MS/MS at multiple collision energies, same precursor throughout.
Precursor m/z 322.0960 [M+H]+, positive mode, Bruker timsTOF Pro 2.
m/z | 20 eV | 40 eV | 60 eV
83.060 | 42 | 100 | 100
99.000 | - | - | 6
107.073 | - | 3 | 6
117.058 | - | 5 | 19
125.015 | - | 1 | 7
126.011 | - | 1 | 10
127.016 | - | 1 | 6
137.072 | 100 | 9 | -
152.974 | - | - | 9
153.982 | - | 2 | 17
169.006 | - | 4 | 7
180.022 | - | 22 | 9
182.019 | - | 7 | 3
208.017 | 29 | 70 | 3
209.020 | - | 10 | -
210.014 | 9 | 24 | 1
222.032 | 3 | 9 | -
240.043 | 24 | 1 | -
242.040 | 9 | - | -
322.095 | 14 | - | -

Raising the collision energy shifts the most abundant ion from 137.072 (C7H9N2O+) to 83.060 (C4H7N2+).
{"fragments": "240.043 C11H11ClNO3+; 208.017 C10H7ClNO2+; 180.022 C9H7ClNO+; 137.072 C7H9N2O+; 126.011 C6H5ClN+; 83.060 C4H7N2+", "formula": "C15H16ClN3O3", "smiles": "COC(=O)c1cc(Cl)cc(NC(=O)CCn2cc(C)cn2)c1"}
